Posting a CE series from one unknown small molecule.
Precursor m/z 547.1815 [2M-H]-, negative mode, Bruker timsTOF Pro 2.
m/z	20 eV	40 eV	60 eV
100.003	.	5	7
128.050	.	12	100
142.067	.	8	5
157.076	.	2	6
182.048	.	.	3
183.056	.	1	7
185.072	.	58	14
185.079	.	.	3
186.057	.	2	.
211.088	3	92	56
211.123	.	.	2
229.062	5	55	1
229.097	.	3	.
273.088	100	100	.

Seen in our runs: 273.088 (C14H13N2O4-) tops the low-energy scan, 128.050 (C9H6N-) tops the high-energy scan.
FORMULA: C14H14N2O4
SMILES: CC(O)C(NC(=O)c1cccc2cccnc12)C(=O)O
